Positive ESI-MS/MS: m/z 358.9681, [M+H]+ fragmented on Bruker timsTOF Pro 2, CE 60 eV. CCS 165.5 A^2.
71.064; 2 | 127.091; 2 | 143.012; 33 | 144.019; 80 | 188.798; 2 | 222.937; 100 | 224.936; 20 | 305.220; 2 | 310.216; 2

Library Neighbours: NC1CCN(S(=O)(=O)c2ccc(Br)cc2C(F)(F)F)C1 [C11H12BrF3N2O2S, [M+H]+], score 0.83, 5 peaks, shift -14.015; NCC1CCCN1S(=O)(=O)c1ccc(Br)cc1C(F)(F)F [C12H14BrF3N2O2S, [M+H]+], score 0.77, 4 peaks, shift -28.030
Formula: C10H10BrF3N2O2S
Groups: secondary amine, sulfonamide, benzene ring, trifluoromethyl, aryl bromide
Smiles: O=S(=O)(NC1CNC1)c1ccc(Br)cc1C(F)(F)F
